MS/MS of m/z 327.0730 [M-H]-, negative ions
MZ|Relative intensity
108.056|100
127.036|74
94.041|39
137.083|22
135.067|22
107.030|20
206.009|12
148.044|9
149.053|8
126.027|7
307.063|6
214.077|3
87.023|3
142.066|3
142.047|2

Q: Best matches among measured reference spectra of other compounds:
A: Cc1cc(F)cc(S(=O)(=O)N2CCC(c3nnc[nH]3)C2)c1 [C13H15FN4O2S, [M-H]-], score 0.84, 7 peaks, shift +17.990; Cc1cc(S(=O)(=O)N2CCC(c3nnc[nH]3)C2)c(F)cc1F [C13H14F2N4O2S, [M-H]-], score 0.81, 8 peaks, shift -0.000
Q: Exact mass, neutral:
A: 328.0806
Q: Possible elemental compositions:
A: C13H14F2N4O2S (-0.8 ppm), C8H17FN6O3S2 (+4.6 ppm), C20H18Cl2 (+5.2 ppm), C18H14ClFN2O (+7.3 ppm); 81 CHNOPSFCl formulas within 10 ppm
Q: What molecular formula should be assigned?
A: C13H14F2N4O2S
Q: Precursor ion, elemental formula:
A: C13H13F2N4O2S-
Q: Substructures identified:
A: sulfonamide, benzene ring, pyrrolidine, aryl fluoride
Q: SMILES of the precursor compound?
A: Cc1cc(F)c(S(=O)(=O)N2CCC(c3nnc[nH]3)C2)cc1F
Q: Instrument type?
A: Bruker timsTOF Pro 2
Q: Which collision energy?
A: 40 eV
Q: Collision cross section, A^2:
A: 171.5
